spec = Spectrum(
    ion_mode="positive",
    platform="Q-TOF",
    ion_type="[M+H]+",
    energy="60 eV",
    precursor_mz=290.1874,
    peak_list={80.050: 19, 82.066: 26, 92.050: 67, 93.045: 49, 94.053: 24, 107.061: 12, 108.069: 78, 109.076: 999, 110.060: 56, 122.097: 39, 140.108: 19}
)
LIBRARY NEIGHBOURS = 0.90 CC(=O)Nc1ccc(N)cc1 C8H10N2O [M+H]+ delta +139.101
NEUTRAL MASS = 289.1790
FORMULA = C16H23N3O2
PRECURSOR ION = C16H24N3O2+
SMILES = CC(=O)N1CCC(CCC(=O)Nc2ccncc2C)CC1
